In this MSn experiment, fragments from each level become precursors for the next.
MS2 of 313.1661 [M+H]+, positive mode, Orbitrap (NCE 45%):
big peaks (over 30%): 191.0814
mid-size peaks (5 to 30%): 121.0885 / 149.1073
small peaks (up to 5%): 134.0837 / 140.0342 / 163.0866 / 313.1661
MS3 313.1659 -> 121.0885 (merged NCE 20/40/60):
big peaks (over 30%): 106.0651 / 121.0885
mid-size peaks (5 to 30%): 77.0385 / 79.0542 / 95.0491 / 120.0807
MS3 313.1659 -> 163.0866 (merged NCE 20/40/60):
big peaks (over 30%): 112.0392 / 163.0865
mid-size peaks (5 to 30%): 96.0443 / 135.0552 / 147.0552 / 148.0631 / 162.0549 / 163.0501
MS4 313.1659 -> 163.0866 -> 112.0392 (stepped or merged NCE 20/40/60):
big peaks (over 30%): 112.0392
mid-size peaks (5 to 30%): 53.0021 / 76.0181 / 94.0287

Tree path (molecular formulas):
C17H21N4O2+ -(C8H10N2O)-> C9H11N2O+
State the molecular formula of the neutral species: C17H20N4O2
Structural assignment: CCc1cc(N2CCN(c3ccc(C(=O)O)cn3)CC2)ccn1
